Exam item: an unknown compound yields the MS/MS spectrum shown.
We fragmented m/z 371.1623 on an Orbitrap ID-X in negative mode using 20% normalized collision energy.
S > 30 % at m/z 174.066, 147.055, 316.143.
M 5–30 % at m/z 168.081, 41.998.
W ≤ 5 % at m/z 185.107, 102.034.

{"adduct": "[M-H]-", "formula": "C21H20N6O", "smiles": "O=C(NC1CCCc2c1[nH]c1ccccc21)C(c1ccccc1)n1cnnn1"}
